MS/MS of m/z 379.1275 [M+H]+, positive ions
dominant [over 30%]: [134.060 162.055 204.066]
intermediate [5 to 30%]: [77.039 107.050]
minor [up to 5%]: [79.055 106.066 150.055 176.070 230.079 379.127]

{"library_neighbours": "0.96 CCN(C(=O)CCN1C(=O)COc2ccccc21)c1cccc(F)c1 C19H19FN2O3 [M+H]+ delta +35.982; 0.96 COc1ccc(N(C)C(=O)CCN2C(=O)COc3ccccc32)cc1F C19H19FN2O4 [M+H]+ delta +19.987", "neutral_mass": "378.1191", "candidate_formulas": "C19H17F3N2O3 (+2.9 ppm), C21H18N2O5 (-3.6 ppm), C13H22F4N2O4S (-9.0 ppm), C12H25Cl2FN4O4 (-9.2 ppm); 137 CHNOPSFCl formulas within 10 ppm", "formula": "C19H17F3N2O3", "rdbe": "11", "smiles": "O=C(CCN1C(=O)COc2ccccc21)N(CC(F)F)c1ccc(F)cc1", "instrument": "Bruker timsTOF Pro 2", "collision_energy": "20/40/60 eV combined", "ccs": "183.4"}
